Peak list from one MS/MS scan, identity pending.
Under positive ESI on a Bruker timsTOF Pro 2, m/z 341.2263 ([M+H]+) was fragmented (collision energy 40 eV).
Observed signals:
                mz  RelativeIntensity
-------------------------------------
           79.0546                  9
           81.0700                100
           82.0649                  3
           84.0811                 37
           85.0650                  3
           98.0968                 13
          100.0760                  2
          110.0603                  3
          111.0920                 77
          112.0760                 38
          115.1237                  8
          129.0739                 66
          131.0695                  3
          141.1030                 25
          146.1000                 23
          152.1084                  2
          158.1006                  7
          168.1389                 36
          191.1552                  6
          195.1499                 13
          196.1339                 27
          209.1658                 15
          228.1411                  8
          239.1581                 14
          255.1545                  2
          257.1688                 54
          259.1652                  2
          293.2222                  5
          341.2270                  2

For [M+H]+ the neutral molecule weighs 341.2263 - 1.0073 = 340.2190.
Candidate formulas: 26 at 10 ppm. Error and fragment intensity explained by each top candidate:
C18H32N2O2S +1.7 ppm, 97%
C11H29FN8OS +6.2 ppm, 94%
C18H29FN2O3 +8.2 ppm, 72%
C14H28N8S +9.6 ppm, 75%
C15H28N6O3 -9.6 ppm, 71%
Since C18H32N2O2S explains more fragment intensity than any rival, it was chosen (+1.7 ppm, RDBE 4).
Explaining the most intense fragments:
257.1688 C13H25N2OS+, loss of C5H8O
196.1339 C11H18NO2+, loss of C7H15NS
168.1389 C10H18NO+, loss of C8H15NOS
141.1030 C7H13N2O+, loss of C11H20OS
129.0739 C7H13S+, loss of C11H20N2O2
112.0760 C6H10NO+, loss of C12H23NOS
111.0920 C6H11N2+, loss of C12H22O2S
84.0811 C5H10N+, loss of C13H23NO2S; tetrahydropyridinium (piperidine type)
81.0700 C6H9+, loss of C12H24N2O2S
Substructure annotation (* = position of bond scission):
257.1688 *N1CCCC(C(=O)NC2CCCC(SC)C2)C1
196.1339 *C(=O)C1CCCN(C(=O)C(C)(C)C)C1
168.1389 *C1CCCN(C(=O)C(C)(C)C)C1
129.0739 *C1CCCC(SC)C1
The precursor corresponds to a C18H32N2O2S species with structure CSC1CCCC(NC(=O)C2CCCN(C(=O)C(C)(C)C)C2)C1.
